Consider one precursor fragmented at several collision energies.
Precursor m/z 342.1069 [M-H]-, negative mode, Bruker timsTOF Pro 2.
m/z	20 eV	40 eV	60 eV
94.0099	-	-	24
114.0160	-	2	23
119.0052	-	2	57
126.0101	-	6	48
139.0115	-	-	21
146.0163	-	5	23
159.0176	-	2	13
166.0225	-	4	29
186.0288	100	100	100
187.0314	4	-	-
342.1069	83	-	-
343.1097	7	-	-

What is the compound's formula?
C15H16F3N3O3
Can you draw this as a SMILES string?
C(#N)c1nc(NCC(C(=O)O)C2CCOCC2)ccc1C(F)(F)F
